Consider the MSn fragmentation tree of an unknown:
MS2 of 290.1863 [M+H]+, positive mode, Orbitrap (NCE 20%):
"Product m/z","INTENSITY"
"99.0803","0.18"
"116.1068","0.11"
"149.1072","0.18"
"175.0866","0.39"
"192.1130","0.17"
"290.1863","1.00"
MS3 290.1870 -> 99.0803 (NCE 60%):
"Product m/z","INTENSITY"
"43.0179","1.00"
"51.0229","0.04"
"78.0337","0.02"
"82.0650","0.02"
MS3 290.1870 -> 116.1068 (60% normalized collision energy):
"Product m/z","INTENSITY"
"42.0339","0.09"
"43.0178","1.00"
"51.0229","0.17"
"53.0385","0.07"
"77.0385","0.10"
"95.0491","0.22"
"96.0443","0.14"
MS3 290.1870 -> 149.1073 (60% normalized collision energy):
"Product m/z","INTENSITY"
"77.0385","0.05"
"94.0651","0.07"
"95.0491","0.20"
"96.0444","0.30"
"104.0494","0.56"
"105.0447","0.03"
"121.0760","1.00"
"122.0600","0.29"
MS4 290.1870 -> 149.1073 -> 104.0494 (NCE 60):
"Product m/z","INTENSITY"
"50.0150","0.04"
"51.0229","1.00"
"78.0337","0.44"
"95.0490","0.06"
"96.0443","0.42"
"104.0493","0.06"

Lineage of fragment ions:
C16H24N3O2+ -(C10H13N3O)-> C6H11O+
C16H24N3O2+ -(C10H10N2O)-> C6H14NO+
C16H24N3O2+ -(C7H11NO2)-> C9H13N2+ -(C2H7N)-> C7H6N+
Question: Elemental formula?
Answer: C16H23N3O2
Question: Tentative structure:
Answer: CC1OCCC1(C)NC(=O)Nc1ccc(C2CCC2)cn1
Question: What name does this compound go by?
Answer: 1-(5-cyclobutylpyridin-2-yl)-3-(2,3-dimethyloxolan-3-yl)urea
